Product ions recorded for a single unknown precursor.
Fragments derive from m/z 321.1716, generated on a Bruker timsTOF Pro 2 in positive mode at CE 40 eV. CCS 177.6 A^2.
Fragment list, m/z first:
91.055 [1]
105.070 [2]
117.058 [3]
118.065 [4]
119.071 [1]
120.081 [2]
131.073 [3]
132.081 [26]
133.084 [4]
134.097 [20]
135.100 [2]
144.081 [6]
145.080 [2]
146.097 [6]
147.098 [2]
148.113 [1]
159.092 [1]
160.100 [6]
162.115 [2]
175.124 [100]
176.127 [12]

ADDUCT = [M+H]+
FORMULA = C19H20N4O
SMILES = c1(-c2nnc(CN3CCN(C)c4ccccc4C3)o2)ccccc1
